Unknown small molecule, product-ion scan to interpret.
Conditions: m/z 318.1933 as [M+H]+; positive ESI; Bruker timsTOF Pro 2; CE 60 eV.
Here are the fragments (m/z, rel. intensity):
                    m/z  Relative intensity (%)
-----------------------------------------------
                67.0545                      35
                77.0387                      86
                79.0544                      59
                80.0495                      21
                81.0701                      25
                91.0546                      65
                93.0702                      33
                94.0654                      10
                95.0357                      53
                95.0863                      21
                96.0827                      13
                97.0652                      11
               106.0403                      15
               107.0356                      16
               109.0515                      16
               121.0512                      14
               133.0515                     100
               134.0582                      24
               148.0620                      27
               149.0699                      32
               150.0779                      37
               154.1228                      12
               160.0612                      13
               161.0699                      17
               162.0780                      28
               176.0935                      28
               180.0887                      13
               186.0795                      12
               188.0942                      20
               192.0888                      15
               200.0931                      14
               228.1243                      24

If [M+H]+ is correct, the neutral compound is 318.1933 - 1.0073 = 317.1860 Da.
10 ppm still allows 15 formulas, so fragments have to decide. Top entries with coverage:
C16H23N5O2 +2.7 ppm, 99%
C15H27NO6 +6.9 ppm, 79%
C11H21F2N9 -8.7 ppm, 70%
Assigning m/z 186.0795 as C9H8N5+ works for C16H23N5O2; the same peak has no subformula in C15H27NO6.
Final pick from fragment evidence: C16H23N5O2, at +2.7 ppm, RDBE 8.
Fragments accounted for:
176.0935 C8H10N5+, loss of C8H14O2
162.0780 C7H8N5+, loss of C9H16O2
150.0779 C6H8N5+, loss of C10H16O2
133.0515 C6H5N4+, loss of C10H19NO2
93.0702 C7H9+, loss of C9H15N5O2
91.0546 C7H7+, loss of C9H17N5O2
79.0544 C6H7+, loss of C10H17N5O2
77.0387 C6H5+, loss of C10H19N5O2
67.0545 C5H7+, loss of C11H17N5O2
These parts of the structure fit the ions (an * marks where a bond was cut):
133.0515 *Cc1cc(*)n2ncnc2n1
This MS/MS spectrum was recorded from COCc1cc(N2CCCC3(CCCOC3)C2)n2ncnc2n1, which has the formula C16H23N5O2.
